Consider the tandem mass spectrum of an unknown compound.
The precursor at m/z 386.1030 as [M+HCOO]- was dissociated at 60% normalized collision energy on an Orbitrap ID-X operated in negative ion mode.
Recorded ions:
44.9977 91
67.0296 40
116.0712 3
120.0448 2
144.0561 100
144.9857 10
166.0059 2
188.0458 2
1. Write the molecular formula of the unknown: C17H16ClN5O
2. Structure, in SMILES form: O=C(NCc1cccc(Cl)c1)NCc1ccnc(-n2ccnc2)c1
